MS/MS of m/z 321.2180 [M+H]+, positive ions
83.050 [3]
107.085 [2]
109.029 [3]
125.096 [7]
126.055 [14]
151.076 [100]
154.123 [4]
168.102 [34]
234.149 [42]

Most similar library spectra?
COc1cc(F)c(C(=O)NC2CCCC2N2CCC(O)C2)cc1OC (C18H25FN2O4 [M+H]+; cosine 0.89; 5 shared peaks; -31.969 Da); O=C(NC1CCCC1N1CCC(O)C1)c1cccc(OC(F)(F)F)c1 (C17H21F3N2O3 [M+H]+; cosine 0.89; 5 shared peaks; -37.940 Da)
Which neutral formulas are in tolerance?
C11H28N8OS (+0.1 ppm), C15H29FN2O4 (-1.3 ppm), C18H28N2O3 (+2.3 ppm), C12H29N6O2P (+5.5 ppm); 15 CHNOPSFCl formulas within 10 ppm
Best-fit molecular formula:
C18H28N2O3
Fragmentation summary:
234.149 C14H20NO2+; 168.102 C9H14NO2+; 151.076 C9H11O2+
Which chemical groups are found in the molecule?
amide, alcohol, tertiary amine, pyrrolidine, furan
Name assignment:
N-[(1R,2S)-2-(3-hydroxypyrrolidin-1-yl)cyclopentyl]-2-methyl-5-(propan-2-yl)furan-3-carboxamide
Which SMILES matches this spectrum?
Cc1oc(C(C)C)cc1C(=O)NC1CCCC1N1CCC(O)C1
Instrument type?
Bruker timsTOF Pro 2
Collision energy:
40 eV
CCS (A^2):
183.4
